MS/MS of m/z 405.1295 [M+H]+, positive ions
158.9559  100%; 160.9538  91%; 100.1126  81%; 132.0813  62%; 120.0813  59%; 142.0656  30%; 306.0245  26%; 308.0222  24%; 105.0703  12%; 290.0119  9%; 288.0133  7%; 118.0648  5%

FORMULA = C19H25BrN4O
FRAGMENTS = 158.9559 C4H4BrN2+; 132.0813 C9H10N+; 100.1126 C6H14N+
GROUPS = amide; tertiary amine; benzene ring; piperidine; pyrazole; aryl bromide
NAME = 2-(4-bromo-1H-pyrazol-1-yl)-N-[2-(4-methylpiperidin-1-yl)-2-phenylethyl]acetamide
SMILES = CC1CCN(C(CNC(=O)Cn2cc(Br)cn2)c2ccccc2)CC1
INSTRUMENT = Bruker timsTOF Pro 2
COLLISION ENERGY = 40 eV
CCS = 192.8
